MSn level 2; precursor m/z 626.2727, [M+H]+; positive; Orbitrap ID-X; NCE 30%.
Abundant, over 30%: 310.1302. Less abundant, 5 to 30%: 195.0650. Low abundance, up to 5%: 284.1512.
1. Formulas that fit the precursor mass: C24H43F4N3O9S (-0.3 ppm), C33H35N7O6 (+0.9 ppm), C17H40F5N9O8S (+2.2 ppm), C27H43ClF3N5O4S (-3.5 ppm), C31H45Cl2N3O6 (-5.0 ppm); 278 CHNOPSFCl formulas within 5 ppm
2. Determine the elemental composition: C33H35N7O6
3. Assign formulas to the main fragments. 310.1302 C16H16N5O2+, 195.0650 C10H11O4+
4. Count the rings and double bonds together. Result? 20
5. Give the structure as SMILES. C=CC(=O)Nc1cc(Nc2ncc(C(=O)Nc3cc(NC(=O)c4cc(OC)c(OC)c(OC)c4)ccc3C)c(NC)n2)ccc1C
6. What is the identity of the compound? CHMFL-BMX-078
